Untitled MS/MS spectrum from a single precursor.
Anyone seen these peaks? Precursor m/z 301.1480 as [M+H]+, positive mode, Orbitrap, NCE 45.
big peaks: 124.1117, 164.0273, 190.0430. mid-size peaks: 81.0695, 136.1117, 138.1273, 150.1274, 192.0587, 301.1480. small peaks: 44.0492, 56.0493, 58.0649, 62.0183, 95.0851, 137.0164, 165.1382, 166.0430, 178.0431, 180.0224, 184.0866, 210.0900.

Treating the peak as [M+H]+ leaves a neutral of 301.1480 - 1.0073 = 300.1407 Da.
Candidate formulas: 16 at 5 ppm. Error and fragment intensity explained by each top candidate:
C16H20N4S -0.5 ppm, 99%
C10H19F3N4O3 -0.7 ppm, 82%
C15H22ClFN2O +0.8 ppm, 95%
C13H21FN4OS -4.3 ppm, 86%
Since C16H20N4S explains more fragment intensity than any rival, it was chosen (-0.5 ppm, RDBE 9).
Assigned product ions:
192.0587 C9H10N3S+, loss of C7H11N
190.0430 C9H8N3S+, loss of C7H13N
164.0273 C7H6N3S+, loss of C9H15N
150.1274 C10H16N+, loss of C6H5N3S
138.1273 C9H16N+, loss of C7H5N3S
136.1117 C9H14N+, loss of C7H7N3S
124.1117 C8H14N+, loss of C8H7N3S
81.0695 C6H9+, loss of C10H12N4S
58.0649 C3H8N+, loss of C13H13N3S
Assign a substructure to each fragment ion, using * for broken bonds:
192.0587 *C1CN(c2nc3cnccc3s2)C1
190.0430 *C1CN(c2nc3cnccc3s2)C1
150.1274 *CC(C*)N1CC2CCCC2C1
124.1117 *C(*)N1CC2CCCC2C1
Solution: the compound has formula C16H20N4S and SMILES c1cc2sc(N3CC(N4CC5CCCC5C4)C3)nc2cn1.
